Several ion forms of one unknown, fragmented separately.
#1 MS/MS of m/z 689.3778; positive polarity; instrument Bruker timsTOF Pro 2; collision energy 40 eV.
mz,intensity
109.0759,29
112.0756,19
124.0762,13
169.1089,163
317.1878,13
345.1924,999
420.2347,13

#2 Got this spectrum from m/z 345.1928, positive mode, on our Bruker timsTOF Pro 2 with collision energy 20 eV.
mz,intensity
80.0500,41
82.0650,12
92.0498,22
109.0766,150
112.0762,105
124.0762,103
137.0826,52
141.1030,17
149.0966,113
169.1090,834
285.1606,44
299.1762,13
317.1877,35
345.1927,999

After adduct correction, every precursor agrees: 344.1853 from 689.3778 as [2M+H]+, 344.1855 from 345.1928 as [M+H]+.
Q: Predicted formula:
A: C18H24N4O3
Q: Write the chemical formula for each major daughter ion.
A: from the [2M+H]+ precursor, 345.1924 C18H25N4O3+; 169.1089 C7H13N4O+
Q: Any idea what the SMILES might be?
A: CCCOc1cccc(CC(=O)N2CC(OC)C(c3c[nH]nn3)C2)c1
